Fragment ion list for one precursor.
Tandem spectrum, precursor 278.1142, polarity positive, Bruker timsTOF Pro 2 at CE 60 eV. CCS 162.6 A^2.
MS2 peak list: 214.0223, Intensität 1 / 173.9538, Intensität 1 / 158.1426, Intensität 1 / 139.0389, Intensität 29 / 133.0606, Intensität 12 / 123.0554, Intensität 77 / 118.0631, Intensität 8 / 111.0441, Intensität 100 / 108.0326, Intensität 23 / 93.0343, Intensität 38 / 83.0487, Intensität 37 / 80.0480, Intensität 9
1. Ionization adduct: [M+H]+
2. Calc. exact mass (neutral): 277.1063
3. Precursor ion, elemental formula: C13H16N3O4+
4. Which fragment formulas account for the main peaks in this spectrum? 123.0554 C6H7N2O+, 111.0441 C6H7O2+, 93.0343 C6H5O+
5. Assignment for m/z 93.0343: C6H5O+
6. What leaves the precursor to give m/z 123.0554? C7H9NO3
7. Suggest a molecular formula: C13H15N3O4
8. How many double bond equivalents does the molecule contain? 8
9. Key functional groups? carboxylic acid; amide; furan; pyrazole
10. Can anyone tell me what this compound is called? 5-{[(5-ethyl-1H-pyrazol-3-yl)formamido]methyl}-3-methylfuran-2-carboxylic acid
11. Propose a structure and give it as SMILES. CCc1cc(C(=O)NCc2cc(C)c(C(=O)O)o2)n[nH]1
